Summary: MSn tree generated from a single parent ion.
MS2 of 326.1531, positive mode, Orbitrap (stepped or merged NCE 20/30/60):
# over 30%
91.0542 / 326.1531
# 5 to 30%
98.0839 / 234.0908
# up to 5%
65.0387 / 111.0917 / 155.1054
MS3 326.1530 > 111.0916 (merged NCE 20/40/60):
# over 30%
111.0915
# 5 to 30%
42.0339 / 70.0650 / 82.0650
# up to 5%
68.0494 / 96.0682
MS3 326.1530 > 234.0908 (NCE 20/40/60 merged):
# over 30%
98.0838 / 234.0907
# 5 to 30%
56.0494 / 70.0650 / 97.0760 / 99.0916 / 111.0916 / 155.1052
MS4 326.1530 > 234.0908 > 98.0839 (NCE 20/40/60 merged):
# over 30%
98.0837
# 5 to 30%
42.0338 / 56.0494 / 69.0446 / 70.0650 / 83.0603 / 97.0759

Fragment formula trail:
C15H24N3O3S+ -(C9H13NO3S)-> C6H11N2+
C15H24N3O3S+ -(C7H8)-> C8H16N3O3S+ -(C3H6NO3S)-> C5H10N2+
ADDUCT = [M+H]+
FORMULA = C15H23N3O3S
NAME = N-benzyl-N-[2-(4-methylpiperazin-1-yl)-2-oxoethyl]methanesulfonamide
SMILES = CN1CCN(C(=O)CN(Cc2ccccc2)S(C)(=O)=O)CC1
